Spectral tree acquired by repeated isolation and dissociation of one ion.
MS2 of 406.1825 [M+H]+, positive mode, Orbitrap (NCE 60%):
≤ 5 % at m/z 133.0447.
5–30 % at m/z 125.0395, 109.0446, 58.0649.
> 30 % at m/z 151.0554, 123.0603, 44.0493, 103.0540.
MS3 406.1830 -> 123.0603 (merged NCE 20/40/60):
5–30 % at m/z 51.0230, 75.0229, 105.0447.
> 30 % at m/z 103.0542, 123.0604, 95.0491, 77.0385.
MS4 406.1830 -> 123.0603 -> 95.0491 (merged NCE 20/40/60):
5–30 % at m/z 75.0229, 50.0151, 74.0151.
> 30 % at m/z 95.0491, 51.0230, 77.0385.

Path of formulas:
C22H26F2NO4+ -(C14H18FNO4)-> C8H8F+
Which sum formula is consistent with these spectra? C22H25F2NO4
Inferred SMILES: OC(CNCC(O)C1CCc2cc(F)ccc2O1)C1CCc2cc(F)ccc2O1
Known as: Levonebivolol
